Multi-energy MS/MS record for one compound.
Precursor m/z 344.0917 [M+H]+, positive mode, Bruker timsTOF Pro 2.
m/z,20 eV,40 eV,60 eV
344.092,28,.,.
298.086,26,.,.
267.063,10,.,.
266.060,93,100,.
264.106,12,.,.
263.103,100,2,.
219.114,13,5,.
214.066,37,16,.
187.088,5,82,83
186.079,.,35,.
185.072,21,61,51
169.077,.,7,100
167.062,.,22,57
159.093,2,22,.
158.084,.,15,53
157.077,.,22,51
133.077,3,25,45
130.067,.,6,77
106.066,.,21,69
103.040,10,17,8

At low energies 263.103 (C13H15N2O4+) dominates the spectrum; 169.077 (C11H9N2+) does so at high energies.
1. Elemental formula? C13H17N3O6S
2. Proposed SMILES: COC(C)(C(=O)O)C(=O)Nc1ccc2c(c1)N(S(N)(=O)=O)CC2
